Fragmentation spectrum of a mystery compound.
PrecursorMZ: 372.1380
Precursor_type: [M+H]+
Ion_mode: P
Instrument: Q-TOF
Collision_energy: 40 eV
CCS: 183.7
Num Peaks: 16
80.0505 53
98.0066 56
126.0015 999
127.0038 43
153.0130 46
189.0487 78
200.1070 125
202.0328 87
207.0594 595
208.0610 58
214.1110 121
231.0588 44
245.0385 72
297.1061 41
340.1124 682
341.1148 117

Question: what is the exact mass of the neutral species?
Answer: 371.1304
Question: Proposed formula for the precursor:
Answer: C19H22N3O3S+
Question: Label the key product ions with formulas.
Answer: 340.1124 C18H18N3O2S+, 207.0594 C10H11N2OS+, 126.0015 C5H4NOS+
Question: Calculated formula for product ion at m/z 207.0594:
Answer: C10H11N2OS+
Question: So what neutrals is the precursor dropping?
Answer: CH4O (methanol) to 340.1124
Question: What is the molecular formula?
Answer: C19H21N3O3S
Question: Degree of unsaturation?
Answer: 11
Question: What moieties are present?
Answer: amide, methoxy, benzene ring, piperidine, thiazole
Question: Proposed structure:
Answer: COCc1ncsc1C(=O)N1CCC(c2nc3cccc(C)c3o2)CC1
